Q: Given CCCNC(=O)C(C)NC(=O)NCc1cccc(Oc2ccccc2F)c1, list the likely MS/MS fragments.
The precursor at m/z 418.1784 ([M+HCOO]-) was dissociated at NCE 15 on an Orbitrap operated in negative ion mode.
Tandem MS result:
mz:
44.9977 372.1728 129.1028 418.1788
RA:
1.000 0.796 0.330 0.069
ann:
- [C20H23FN3O3-] [C6H13N2O-] -
